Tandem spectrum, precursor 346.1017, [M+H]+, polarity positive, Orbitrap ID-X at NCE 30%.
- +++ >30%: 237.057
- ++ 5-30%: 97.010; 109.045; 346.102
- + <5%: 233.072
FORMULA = C17H16FN3O2S
FRAGMENTS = 237.057 C10H11N3O2S+, 109.045 C7H6F+
DIAGNOSTIC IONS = 109.045 = fluorobenzyl
RDBE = 11
SMILES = Cc1cnc2c(c1SCc1ccccc1F)c(=O)n(C)c(=O)n2C
